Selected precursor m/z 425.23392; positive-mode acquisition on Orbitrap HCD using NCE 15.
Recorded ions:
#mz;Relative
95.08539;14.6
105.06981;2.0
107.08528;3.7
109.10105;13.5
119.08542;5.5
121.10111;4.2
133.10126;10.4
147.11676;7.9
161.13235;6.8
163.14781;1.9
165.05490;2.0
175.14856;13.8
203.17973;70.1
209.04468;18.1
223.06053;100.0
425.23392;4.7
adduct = [M+H-H2O]+
neutral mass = 442.2355
precursor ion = C26H33O5+
fragments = 223.06053 C11H11O5+, 209.04468 C10H9O5+, 203.17973 C15H23+
formula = C26H34O6
rdbe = 10
class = Coumarins and derivatives
np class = Shikimates and Phenylpropanoids > Coumarins > Simple coumarins
groups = alcohol; methoxy; benzene ring
smiles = C1(COc2c(OC)cc3ccc(=O)oc3c2OC)C(C)=CCC2C(C)(C)C(O)CCC12C
main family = Asteraceae
